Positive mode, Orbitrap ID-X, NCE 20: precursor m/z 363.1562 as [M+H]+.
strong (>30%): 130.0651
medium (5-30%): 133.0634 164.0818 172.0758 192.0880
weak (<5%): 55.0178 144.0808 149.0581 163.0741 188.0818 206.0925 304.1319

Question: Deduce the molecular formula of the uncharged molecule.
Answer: C19H18N6O2
Question: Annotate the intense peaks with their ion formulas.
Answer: 192.0880 C8H10N5O+, 172.0758 C11H10NO+, 144.0808 C10H10N+, 130.0651 C9H8N+
Question: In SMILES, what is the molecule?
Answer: c1(-n2cnnn2)cc(NC(=O)CCc2c[nH]c3ccccc23)ccc1OC
Question: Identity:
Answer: 3-(1H-indol-3-yl)-N-[4-methoxy-3-(1H-tetrazol-1-yl)phenyl]propanamide
